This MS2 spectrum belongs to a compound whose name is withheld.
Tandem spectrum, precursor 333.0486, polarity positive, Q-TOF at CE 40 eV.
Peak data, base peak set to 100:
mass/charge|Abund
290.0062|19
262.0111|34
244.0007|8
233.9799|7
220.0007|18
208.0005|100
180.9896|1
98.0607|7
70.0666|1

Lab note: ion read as [M+H]+, so M = 333.0486 - 1.0073 = 332.0413 Da.
Elemental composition C14H12N4O2S2 (+3.5 ppm, RDBE 11), picked from 111 formulas within 10 ppm.
Top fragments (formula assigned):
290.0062 C12H8N3O2S2+, loss of C2H5N
262.0111 C11H8N3OS2+, loss of C3H5NO
244.0007 C11H6N3S2+, loss of C3H7NO2
233.9799 C9H4N3OS2+, loss of C5H9NO
220.0007 C9H6N3S2+, loss of C5H7NO2
208.0005 C8H6N3S2+, loss of C6H7NO2
98.0607 C5H8NO+, loss of C9H5N3OS2
Everything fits CN1CC(C(=O)Nc2nc3ccc4scnc4c3s2)CC1=O, a C14H12N4O2S2 molecule.
